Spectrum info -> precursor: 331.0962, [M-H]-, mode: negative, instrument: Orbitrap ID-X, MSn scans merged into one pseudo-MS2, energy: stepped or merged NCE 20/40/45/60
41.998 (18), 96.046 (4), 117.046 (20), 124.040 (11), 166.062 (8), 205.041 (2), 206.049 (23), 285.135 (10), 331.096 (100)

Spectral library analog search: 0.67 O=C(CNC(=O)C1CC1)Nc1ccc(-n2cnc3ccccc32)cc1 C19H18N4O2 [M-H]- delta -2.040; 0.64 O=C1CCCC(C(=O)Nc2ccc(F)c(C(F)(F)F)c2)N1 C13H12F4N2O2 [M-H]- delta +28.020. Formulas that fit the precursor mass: C14H13FN6O3 (+0.5 ppm), C16H17ClN4O2 (-1.6 ppm), C13H23ClF2O3S (+3.1 ppm), C9H22ClFN6S2 (+4.5 ppm); 41 CHNOPSFCl formulas within 5 ppm. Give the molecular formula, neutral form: C16H17ClN4O2. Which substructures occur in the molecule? amide; lactam; benzene ring; pyrazole; aryl chloride. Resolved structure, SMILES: Cc1cn(-c2ccc(Cl)cc2)nc1NC(=O)C1CCNC(=O)C1.
